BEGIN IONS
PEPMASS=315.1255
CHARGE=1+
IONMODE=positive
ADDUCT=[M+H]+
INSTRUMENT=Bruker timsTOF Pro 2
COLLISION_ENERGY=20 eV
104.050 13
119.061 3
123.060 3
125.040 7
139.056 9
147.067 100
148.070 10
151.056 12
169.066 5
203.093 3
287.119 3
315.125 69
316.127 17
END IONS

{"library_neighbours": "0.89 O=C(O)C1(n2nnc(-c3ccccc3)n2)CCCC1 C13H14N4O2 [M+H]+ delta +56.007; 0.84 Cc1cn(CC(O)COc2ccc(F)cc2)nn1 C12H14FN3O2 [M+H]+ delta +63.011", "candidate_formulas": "C17H19N2O2P (-0.6 ppm), C16H15FN4O2 (+1.0 ppm), C14H14F4N4 (+8.8 ppm); 46 CHNOPSFCl formulas within 10 ppm", "formula": "C16H15FN4O2", "fragments": "169.066 C9H10FO2+; 151.056 C9H8FO+; 147.067 C7H7N4+; 139.056 C8H8FO+; 125.040 C7H6FO+", "smiles": "OC(COc1ccccc1F)Cn1nnc(-c2ccccc2)n1", "name": "1-(2-fluorophenoxy)-3-(5-phenyl-2H-1,2,3,4-tetrazol-2-yl)propan-2-ol"}
